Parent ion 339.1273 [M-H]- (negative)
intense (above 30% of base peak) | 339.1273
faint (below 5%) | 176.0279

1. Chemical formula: C18H20N4OS
2. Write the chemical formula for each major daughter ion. 176.0279 C8H6N3S-
3. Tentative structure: c1(NC(=O)C(CC(C)C)n2cccc2)nc(-c2cccnc2)cs1
4. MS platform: Orbitrap ID-X
5. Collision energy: NCE 20
